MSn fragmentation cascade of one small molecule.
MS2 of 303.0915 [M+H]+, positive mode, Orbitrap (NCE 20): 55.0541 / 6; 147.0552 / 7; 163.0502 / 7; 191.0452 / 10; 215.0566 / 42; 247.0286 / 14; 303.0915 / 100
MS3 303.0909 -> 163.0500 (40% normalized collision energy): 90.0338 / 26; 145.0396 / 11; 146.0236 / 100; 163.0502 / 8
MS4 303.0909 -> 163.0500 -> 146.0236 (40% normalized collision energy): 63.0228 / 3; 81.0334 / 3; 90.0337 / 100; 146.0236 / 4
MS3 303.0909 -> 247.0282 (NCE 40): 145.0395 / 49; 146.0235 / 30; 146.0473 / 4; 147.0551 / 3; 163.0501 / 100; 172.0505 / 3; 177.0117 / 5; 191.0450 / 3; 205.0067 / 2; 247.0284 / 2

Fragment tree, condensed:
C14H15N4O2S+ -(C4H8)-> C10H7N4O2S+
Q: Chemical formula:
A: C14H14N4O2S
Q: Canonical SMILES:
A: CCCCSc1nc(=O)c2nc3ccccc3c(=O)n2[nH]1
